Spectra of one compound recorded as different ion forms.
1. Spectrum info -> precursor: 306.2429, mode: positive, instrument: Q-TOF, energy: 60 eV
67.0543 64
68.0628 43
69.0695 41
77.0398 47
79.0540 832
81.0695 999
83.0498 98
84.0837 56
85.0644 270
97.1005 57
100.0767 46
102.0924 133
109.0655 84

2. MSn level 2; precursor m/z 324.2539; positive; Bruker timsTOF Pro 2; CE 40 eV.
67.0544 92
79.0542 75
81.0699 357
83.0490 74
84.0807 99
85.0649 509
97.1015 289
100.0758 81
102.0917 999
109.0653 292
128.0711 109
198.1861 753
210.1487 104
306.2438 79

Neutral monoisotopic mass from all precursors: 323.2462 from 306.2429 as [M+H-H2O]+, 323.2466 from 324.2539 as [M+H]+.
formula	C19H33NO3
fragments	from the [M+H]+ precursor, 198.1861 C12H24NO+, 109.0653 C7H9O+, 102.0917 C5H12NO+, 85.0649 C5H9O+, 81.0699 C6H9+
smiles	C1CC(C)CCC1N(CC1CCCO1)C(=O)CC1(O)CCCC1
